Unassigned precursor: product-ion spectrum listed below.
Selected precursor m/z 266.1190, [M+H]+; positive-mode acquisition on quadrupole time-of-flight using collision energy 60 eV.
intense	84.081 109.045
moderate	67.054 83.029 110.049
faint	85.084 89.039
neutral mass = 265.1114
precursor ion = C14H17FNO3+
fragments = 109.045 C7H6F+, 89.039 C7H5+, 84.081 C5H10N+, 67.054 C5H7+
formula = C14H16FNO3
groups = carboxylic acid, amide, benzene ring, aryl fluoride
smiles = O=C(Cc1ccc(F)cc1)NC1(C(=O)O)CCCC1
